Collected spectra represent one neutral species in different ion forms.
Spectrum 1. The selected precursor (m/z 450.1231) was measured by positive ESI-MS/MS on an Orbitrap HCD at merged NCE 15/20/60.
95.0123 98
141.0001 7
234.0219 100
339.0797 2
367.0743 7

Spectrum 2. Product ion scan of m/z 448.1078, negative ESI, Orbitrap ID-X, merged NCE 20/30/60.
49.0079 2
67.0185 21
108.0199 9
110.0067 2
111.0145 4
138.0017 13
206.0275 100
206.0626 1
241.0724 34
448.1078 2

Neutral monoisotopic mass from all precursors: 449.1158 from 450.1231 as [M+H]+, 449.1151 from 448.1078 as [M-H]-.
Give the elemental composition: C22H19N5O4S
Interpreted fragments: from the [M-H]- precursor, 241.0724 C12H9N4O2-, 206.0275 C10H8NO2S-, 138.0017 C6H4NOS-, 108.0199 C4H2N3O-, 67.0185 C4H3O-
Annotated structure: Cc1cc(NC(=O)c2ccco2)sc1C(=O)NC(C(=O)Nc1cn[nH]c1)c1ccccc1
